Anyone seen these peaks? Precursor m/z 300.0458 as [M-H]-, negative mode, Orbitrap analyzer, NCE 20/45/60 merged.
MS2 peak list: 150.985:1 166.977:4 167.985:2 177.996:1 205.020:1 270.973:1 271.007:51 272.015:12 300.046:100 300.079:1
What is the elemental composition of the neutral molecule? C13H16ClNO3S
Suggested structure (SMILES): CCOc1cc(C(=S)N2CCOCC2)cc(Cl)c1O
